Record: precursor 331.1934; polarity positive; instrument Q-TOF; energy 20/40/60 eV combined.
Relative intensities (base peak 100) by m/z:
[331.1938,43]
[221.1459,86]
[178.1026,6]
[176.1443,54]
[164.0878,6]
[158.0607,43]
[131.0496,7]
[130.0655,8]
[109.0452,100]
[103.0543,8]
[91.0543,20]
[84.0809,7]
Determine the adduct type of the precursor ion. [M+H]+
Uncharged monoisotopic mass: 330.1856
Which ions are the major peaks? 221.1459 C13H18FN2+, 130.0655 C9H8N+, 109.0452 C7H6F+, 103.0543 C8H7+, 91.0543 C7H7+
Key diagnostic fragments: 109.0452 = fluorobenzyl, 91.0543 = benzyl/tropylium
Anyone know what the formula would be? C18H23FN4O
Substructures: tertiary amine, benzene ring, aryl fluoride
Deduced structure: Fc1ccc(CN2CCCN(Cc3nc(C4CC4)no3)CC2)cc1
What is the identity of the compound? 1-[(3-cyclopropyl-1,2,4-oxadiazol-5-yl)methyl]-4-[(4-fluorophenyl)methyl]-1,4-diazepane
